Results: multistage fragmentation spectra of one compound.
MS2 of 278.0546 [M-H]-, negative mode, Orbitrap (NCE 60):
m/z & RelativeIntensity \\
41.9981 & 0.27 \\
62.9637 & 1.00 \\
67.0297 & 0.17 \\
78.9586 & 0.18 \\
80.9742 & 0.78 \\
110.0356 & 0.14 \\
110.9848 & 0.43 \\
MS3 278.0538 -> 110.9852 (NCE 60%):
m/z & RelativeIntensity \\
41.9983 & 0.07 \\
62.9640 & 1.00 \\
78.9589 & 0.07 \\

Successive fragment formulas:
C8H13N3O6P- -(C7H9N3O2)-> CH4O4P-
So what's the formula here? C8H14N3O6P
SMILES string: Nc1ccn(CC(CO)OCP(=O)(O)O)c(=O)n1
Compound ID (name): Cidofovir
